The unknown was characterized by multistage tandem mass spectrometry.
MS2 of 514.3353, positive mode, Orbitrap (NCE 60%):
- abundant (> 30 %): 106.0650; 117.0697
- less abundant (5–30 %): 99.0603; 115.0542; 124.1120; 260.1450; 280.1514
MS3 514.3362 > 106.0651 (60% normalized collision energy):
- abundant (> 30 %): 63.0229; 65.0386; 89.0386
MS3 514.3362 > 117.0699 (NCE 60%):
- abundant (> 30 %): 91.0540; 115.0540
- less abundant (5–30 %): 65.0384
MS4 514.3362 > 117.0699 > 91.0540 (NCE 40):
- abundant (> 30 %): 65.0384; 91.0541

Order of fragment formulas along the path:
C29H42F2N5O+ -(C22H34F2N4O)-> C7H8N+
C29H42F2N5O+ -(C20H33F2N5O)-> C9H9+ -(C2H2)-> C7H7+
ADDUCT	[M+H]+
FORMULA	C29H41F2N5O
CLASS	Alkaloids and derivatives / Tropane alkaloids
SMILES	Cc1nnc(C(C)C)n1C1CC2CCC(C1)N2CCC(NC(=O)C1CCC(F)(F)CC1)c1ccccc1
NAME	Maraviroc
